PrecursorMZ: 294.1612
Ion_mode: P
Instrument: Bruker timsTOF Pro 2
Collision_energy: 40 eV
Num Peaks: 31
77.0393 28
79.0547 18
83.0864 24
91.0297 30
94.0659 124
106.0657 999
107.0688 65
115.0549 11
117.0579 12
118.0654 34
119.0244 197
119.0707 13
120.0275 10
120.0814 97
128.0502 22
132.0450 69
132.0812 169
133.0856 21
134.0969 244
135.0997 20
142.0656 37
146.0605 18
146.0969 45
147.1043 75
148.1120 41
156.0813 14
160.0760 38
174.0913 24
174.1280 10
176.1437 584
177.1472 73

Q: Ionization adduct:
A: [M+H]+
Q: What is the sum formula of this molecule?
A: C18H19N3O
Q: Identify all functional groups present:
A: amide; nitrile; benzene ring
Q: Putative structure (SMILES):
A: CCC1(CC)CN(C(=O)c2cc(C#N)c[nH]2)c2ccccc21
Q: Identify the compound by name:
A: 5-(3,3-diethyl-2,3-dihydro-1H-indole-1-carbonyl)-1H-pyrrole-3-carbonitrile
